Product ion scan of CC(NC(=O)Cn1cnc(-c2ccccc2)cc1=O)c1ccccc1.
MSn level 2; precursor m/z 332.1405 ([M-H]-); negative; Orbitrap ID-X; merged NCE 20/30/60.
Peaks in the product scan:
BIG PEAKS: 185.071 [C11H9N2O-]
MID-SIZE PEAKS: 41.998 [CNO-] 171.056 [C10H7N2O-] 203.082 332.140 [C20H18N3O2-]
SMALL PEAKS: 143.061 [C9H7N2-]
